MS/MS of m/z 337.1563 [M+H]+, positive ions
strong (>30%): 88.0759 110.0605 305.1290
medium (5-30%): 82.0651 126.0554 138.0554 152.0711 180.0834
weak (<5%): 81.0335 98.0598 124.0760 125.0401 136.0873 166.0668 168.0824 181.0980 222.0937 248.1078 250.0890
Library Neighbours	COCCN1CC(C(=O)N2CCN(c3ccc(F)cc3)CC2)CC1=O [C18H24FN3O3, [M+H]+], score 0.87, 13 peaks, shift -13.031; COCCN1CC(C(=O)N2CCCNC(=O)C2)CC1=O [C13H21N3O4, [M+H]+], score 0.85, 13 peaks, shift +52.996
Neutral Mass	336.1485
Formula	C17H21FN2O4
Smiles	COCCN1CC(C(=O)N2CCOc3c(F)cccc3C2)CC1=O
Name	4-(9-fluoro-2,3,4,5-tetrahydro-1,4-benzoxazepine-4-carbonyl)-1-(2-methoxyethyl)pyrrolidin-2-one
Instrument	Bruker timsTOF Pro 2
Collision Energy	40 eV
Ccs	169.7
